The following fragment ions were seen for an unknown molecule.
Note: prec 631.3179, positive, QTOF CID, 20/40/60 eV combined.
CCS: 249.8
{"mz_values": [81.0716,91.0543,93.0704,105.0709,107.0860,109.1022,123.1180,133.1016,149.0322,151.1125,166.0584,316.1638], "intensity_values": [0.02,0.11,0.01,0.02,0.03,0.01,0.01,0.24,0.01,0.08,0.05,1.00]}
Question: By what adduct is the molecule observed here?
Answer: [2M+H]+
Question: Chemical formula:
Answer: C15H20F3N3O
Question: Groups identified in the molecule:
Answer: amide, imidazole, trifluoromethyl
Question: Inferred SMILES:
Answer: O=C(NCc1ncc(C(F)(F)F)[nH]1)C1CC1C1CCCCC1
